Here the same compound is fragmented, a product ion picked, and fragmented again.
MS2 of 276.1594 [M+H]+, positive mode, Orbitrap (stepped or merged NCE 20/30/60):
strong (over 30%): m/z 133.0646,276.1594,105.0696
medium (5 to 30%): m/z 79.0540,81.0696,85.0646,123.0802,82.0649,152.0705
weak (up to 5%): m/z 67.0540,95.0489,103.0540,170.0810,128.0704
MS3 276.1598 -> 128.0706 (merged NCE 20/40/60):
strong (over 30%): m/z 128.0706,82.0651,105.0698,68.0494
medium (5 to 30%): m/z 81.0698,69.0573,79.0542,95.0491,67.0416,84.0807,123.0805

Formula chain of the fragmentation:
C16H22NO3+ -(C10H12O)-> C6H10NO2+
1. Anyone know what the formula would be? C16H21NO3
2. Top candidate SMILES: Cc1cccc(C(=O)N2CCC(CC(=O)O)CC2)c1C
